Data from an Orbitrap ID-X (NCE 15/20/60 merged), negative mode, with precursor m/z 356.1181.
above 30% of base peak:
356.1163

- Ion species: [M+Cl]-
- What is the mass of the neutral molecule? 321.1489
- Candidate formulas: C16H20FN3O3 (-0.5 ppm), C12H19N9S (+0.9 ppm), C19H19N3O2 (+3.0 ppm), C13H21F2N3O4 (-4.1 ppm), C16H23ClF3N (+4.9 ppm); 19 CHNOPSFCl formulas within 5 ppm
- Molecular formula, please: C16H20FN3O3
